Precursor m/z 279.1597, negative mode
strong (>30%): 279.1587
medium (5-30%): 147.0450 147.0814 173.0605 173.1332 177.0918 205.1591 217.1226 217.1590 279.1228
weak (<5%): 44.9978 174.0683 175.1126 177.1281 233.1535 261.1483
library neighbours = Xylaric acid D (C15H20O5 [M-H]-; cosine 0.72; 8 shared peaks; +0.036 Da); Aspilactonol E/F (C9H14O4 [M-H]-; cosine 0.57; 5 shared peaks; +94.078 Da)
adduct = [M-H]-
candidate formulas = C11H25ClN4O2 (+1.3 ppm), C16H24O4 (-1.7 ppm), C17H25FS (+3.1 ppm), C9H21FN6O3 (+3.8 ppm); 7 CHNOPSFCl formulas within 5 ppm
formula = C16H24O4
rdbe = 5
groups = carboxylic acid, aldehyde, alcohol
smiles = CC1CCC2(C=O)C(CO)=CCCC2C1(C)CC(=O)O
instrument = Orbitrap ID-X, MSn scans merged into one pseudo-MS2
collision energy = NCE 20/40/45/60 merged
